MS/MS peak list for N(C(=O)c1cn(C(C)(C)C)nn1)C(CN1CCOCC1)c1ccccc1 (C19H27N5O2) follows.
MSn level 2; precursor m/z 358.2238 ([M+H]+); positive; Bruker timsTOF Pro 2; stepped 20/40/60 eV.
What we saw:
abundant, 30-100%: 190.1236 / 358.2255. less abundant, 5-30%: 91.0552 / 103.0552 / 105.0707 / 115.0553 / 120.0817 / 142.0660 / 215.0936 / 271.1564. low abundance, 0-5%: 96.0204 / 117.0708 / 118.0665 / 130.0663 / 132.0815 / 144.0818 / 159.0926.
Collision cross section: 196.1
